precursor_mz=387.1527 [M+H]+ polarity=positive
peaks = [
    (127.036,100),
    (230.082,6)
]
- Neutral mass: 386.1442
- From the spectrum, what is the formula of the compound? C21H20F2N2O3
- SMILES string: CCCCN1C(=O)c2ccc(C(=O)N(C)Cc3ccc(F)cc3F)cc2C1=O
- Name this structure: 2-butyl-N-[(2,4-difluorophenyl)methyl]-N-methyl-1,3-dioxo-2,3-dihydro-1H-isoindole-5-carboxamide
- Instrument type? Bruker timsTOF Pro 2
- Which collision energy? 40 eV
- Collision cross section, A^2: 198.1
